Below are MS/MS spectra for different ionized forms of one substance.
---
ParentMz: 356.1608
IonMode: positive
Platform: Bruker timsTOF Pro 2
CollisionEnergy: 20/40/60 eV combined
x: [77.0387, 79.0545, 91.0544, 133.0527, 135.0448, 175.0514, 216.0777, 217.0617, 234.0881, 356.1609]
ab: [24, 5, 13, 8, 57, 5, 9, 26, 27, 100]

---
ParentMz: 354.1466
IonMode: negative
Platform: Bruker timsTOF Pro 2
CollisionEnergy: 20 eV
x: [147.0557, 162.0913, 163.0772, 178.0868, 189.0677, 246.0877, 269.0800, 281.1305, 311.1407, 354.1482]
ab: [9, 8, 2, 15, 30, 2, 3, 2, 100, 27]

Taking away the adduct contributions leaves 355.1535 from 356.1608 as [M+H]+, 355.1539 from 354.1466 as [M-H]-.
{"formula": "C19H21N3O4", "fragments": "from the [M+H]+ precursor, 234.0881 C11H12N3O3+; 217.0617 C11H9N2O3+; 135.0448 C8H7O2+; 91.0544 C7H7+; 77.0387 C6H5+", "smiles": "C#CC(NC(=O)Cc1nnc(-c2ccccc2OC)o1)C1CCOCC1", "name": "2-[5-(2-methoxyphenyl)-1,3,4-oxadiazol-2-yl]-N-[1-(oxan-4-yl)prop-2-yn-1-yl]acetamide"}
